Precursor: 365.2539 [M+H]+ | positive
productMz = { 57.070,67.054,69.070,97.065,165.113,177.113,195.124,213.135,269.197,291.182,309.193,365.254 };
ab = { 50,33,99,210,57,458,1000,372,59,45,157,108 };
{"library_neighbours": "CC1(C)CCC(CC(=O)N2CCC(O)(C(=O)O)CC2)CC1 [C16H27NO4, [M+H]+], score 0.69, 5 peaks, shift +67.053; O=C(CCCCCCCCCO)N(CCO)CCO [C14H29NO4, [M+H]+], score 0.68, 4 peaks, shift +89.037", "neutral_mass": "364.2474", "candidate_formulas": "C14H33ClN8O (+0.1 ppm), C18H36O7 (+1.4 ppm), C17H34F2N4S (-1.6 ppm), C19H32N4O3 (-2.2 ppm), C12H32N10OS (-4.1 ppm); 10 CHNOPSFCl formulas within 5 ppm", "formula": "C19H32N4O3", "fragments": "309.193 C15H25N4O3+; 195.124 C9H15N4O+; 177.113 C9H13N4+; 97.065 C6H9O+; 69.070 C5H9+", "smiles": "CC(C)Cn1c(C2CCCO2)nnc1N1CC(C)OC2(CCOCC2)C1", "instrument": "Orbitrap ID-X", "collision_energy": "NCE 45%"}
